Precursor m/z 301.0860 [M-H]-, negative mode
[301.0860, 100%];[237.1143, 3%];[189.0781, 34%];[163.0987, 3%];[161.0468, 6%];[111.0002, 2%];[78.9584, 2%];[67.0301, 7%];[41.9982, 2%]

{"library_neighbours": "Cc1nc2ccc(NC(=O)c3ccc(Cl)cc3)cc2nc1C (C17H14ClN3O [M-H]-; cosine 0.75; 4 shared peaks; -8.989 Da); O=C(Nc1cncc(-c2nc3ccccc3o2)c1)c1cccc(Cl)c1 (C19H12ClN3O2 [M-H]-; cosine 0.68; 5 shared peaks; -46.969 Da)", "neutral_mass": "302.0934", "formula": "C15H15ClN4O", "groups": "amide, benzene ring, pyrrolidine, pyrimidine, aryl chloride", "smiles": "O=C(Nc1cnc(N2CCCC2)nc1)c1cccc(Cl)c1", "name": "3-CHLORO-N-[2-(PYRROLIDIN-1-YL)PYRIMIDIN-5-YL]BENZAMIDE", "instrument": "Orbitrap ID-X, MSn scans merged into one pseudo-MS2", "collision_energy": "merged NCE 20/40/45/60"}
